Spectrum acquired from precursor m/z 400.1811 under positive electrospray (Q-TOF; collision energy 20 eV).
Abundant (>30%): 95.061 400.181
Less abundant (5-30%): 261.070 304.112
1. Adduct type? [M+H]+
2. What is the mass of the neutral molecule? 399.1729
3. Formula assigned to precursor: C20H26N5O2S+
4. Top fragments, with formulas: 304.112 C15H18N3O2S+, 261.070 C13H13N2O2S+, 95.061 C5H7N2+
5. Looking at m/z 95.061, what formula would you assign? C5H7N2+
6. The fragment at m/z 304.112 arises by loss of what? C5H8N2
7. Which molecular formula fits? C20H25N5O2S
8. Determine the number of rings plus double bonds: 11
9. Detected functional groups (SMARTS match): amide, thiophene, pyrazole, pyrimidine
10. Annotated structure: CCN(Cc1cnn(C)c1)C(=O)CCn1cnc2sc3c(c2c1=O)CCCC3
